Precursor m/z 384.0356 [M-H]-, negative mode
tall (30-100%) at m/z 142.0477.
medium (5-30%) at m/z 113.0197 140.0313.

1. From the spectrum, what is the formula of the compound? C16H13F2NO6S
2. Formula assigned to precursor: C16H12F2NO6S-
3. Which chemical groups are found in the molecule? carboxylic acid; aniline nitrogen; sulfonamide; benzene ring; aryl fluoride
4. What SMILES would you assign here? CN(c1ccc(F)c(F)c1)S(=O)(=O)c1cc2c(c(C(=O)O)c1)OCCO2
5. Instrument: Bruker timsTOF Pro 2
6. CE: 60 eV
7. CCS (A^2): 182.4
